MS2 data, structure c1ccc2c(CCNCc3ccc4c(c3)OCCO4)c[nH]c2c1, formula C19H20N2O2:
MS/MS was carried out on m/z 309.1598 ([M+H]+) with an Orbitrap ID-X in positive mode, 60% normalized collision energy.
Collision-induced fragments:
tall (over 30%):
149.059 [C9H9O2+]
medium (5 to 30%):
91.054 [C7H7+] 93.070 [C7H9+] 121.065 [C8H9O+] 123.044 [C7H7O2+]
short (up to 5%):
77.038 [C6H5+] 95.049 [C6H7O+] 103.054 [C8H7+] 105.033 [C7H5O+] 129.070 [C10H9+] 131.049 [C9H7O+] 144.081 [C10H10N+] 156.081 [C11H10N+]
